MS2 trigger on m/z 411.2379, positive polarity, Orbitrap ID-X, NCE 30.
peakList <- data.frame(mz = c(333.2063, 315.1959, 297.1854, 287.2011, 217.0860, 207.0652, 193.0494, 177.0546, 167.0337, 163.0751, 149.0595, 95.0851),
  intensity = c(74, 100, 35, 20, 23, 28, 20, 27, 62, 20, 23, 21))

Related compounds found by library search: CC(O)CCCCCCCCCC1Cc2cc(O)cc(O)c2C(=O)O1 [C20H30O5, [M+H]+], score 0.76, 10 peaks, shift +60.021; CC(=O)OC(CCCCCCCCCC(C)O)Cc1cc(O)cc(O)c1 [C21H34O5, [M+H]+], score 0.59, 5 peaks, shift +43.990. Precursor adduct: [M+H]+. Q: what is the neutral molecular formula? C22H34O7. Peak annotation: 333.2063 C20H29O4+, 315.1959 C20H27O3+, 167.0337 C8H7O4+. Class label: Fatty alcohols. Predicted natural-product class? Shikimates and Phenylpropanoids > Phenolic acids (C6-C1) > Simple phenolic acids. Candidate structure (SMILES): CC(=O)OC(CCCCCCCCCC(C)O)Cc1cc(O)cc(O)c1C(=O)O. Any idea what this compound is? 2-[(2R,12S)-2-acetyloxy-12-hydroxytridecyl]-4,6-dihydroxybenzoic acid. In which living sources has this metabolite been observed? Ononis viscosa.
